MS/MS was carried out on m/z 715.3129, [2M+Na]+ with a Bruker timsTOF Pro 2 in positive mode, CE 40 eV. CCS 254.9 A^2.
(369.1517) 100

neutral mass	346.1617
formula	C15H21F3N4O2
precursor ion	C30H42F6N8NaO4+
